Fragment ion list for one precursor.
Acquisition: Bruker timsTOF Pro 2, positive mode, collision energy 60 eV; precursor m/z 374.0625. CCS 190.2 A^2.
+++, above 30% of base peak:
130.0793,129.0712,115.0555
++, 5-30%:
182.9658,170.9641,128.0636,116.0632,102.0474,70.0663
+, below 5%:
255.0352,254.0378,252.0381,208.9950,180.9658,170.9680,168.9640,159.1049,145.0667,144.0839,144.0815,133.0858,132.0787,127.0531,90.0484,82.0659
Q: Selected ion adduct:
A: [M+H]+
Q: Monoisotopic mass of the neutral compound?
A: 373.0538
Q: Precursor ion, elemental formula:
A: C16H17BrN5O+
Q: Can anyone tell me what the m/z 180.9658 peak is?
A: C8H6Br+
Q: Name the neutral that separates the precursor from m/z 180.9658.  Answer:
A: C8H11N5O
Q: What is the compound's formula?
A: C16H16BrN5O
Q: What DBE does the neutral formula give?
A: 11
Q: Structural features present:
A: amide, nitrile, benzene ring, piperidine, aryl bromide
Q: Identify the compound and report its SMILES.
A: N#Cc1ncn(CC(=O)N2CCC(c3ccccc3Br)CC2)n1
